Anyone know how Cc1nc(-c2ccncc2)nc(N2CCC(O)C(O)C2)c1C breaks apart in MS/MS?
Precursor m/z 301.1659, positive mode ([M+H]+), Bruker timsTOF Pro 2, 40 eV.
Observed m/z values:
major (>30%): 301.166 | moderate (5-30%): 186.103; 213.114; 145.076; 283.156; 227.129 | minor (<5%): 105.045; 98.060; 200.105; 201.112; 269.140; 133.077; 185.094; 184.088; 255.125; 211.100; 159.092; 243.123; 225.115
